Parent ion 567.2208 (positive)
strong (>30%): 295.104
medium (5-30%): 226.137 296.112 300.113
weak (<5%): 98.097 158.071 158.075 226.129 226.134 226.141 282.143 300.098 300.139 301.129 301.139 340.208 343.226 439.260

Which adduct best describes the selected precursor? [2M+Na]+. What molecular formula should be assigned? C15H16N2O3. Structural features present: amide, pyridine, furan. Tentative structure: CCc1oc(C(=O)N2CCOc3ncccc32)cc1C. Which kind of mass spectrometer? Bruker timsTOF Pro 2. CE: stepped 20/40/60 eV. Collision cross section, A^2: 247.8.
